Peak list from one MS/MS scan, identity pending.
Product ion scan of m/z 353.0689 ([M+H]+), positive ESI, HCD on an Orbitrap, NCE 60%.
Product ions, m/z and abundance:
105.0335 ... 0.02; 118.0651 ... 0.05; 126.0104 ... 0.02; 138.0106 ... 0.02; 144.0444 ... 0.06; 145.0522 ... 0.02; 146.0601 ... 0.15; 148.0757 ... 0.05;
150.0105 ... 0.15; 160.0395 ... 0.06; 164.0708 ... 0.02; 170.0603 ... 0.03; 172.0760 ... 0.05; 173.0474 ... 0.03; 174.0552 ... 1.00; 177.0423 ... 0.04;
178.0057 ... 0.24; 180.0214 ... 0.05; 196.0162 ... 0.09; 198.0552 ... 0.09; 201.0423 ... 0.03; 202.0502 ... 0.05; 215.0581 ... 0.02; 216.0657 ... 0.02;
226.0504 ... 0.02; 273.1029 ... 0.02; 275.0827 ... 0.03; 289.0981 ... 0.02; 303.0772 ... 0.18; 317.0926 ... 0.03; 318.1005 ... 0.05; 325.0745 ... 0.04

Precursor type [M+H]+; M(neutral) = 353.0689 - 1.0073 = 352.0616 Da.
Q: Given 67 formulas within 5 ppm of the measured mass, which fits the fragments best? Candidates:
C10H15ClFN6O3P +0.1 ppm, 100%
C19H13ClN2O3 +0.4 ppm, 100%
C18H13N2O4P +0.9 ppm, 97%
C9H11ClF2N8O3 +1.6 ppm, 100%
C10H17N4O6PS +2.8 ppm, 95%
Equal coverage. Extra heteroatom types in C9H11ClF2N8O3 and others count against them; C19H13ClN2O3 stands (+0.4 ppm, RDBE 14).
Explained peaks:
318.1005 C19H14N2O3+, loss of a chlorine radical (Cl)
303.0772 C18H11N2O3+, loss of CH3Cl
198.0552 C12H8NO2+, loss of C7H6ClNO
178.0057 C9H5ClNO+, loss of C10H9NO2
174.0552 C10H8NO2+, loss of C9H6ClNO
160.0395 C9H6NO2+, loss of C10H8ClNO
150.0105 C8H5ClN+, loss of C11H9NO3
146.0601 C9H8NO+, loss of C10H6ClNO2
144.0444 C9H6NO+, loss of C10H8ClNO2
Substructure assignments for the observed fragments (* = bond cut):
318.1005 *c1ccc(NC2=CC(=O)c3c(c4cc(O)ccc4n3C)C2=O)cc1
303.0772 *c1ccc(NC2=CC(=O)c3c(c4cc(O)ccc4n3*)C2=O)cc1
150.0105 *C=C(*)Nc1ccc(Cl)cc1
146.0601 *c1c(*)n(C)c2ccc(O)cc12
Everything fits Antifungal agent 1, C19H13ClN2O3, SMILES Cn1c2c(c3cc(O)ccc31)C(=O)C(Nc1ccc(Cl)cc1)=CC2=O.
